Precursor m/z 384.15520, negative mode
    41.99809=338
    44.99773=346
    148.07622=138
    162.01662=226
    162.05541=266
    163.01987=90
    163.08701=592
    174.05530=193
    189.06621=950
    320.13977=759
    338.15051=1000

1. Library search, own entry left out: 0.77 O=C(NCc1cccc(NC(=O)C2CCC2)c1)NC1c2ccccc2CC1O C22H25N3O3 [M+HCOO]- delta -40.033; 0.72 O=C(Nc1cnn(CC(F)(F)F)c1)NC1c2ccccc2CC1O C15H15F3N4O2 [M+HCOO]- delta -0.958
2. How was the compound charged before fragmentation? [M+HCOO]-
3. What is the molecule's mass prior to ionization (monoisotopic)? 339.1583
4. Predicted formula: C19H21N3O3
5. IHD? 11
6. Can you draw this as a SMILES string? O=C(NCCNC(=O)c1ccccc1)NC1c2ccccc2CC1O
7. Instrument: Orbitrap ID-X
8. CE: 20% (normalized)
